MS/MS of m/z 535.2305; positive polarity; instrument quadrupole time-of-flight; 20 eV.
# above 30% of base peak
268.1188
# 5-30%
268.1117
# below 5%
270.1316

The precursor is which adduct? [2M+H]+
Give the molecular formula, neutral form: C13H17NO5
Which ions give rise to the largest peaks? 268.1188 C13H18NO5+
